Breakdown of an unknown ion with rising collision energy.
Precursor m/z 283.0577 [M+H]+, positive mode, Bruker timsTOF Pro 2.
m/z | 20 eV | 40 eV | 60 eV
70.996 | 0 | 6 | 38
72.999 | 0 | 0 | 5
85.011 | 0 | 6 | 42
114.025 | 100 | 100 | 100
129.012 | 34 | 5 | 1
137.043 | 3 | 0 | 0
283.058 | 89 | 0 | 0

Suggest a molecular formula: C12H14N2O2S2. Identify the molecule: 5-[(3,4-dimethylbenzenesulfonyl)methyl]-4-methyl-1,2,3-thiadiazole. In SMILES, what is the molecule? c1(C)ccc(S(=O)(=O)Cc2snnc2C)cc1C.
